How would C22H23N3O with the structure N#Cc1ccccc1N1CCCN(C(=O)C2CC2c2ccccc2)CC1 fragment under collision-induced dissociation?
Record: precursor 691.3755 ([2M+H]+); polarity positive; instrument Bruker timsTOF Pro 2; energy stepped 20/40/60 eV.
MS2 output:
117.0696 <8> [C9H9+]; 127.0541 <12> [C10H7+]; 145.0663 <39> [C10H9O+]; 202.1346 <57> [C12H16N3+]; 346.1901 <100> [C22H24N3O+]
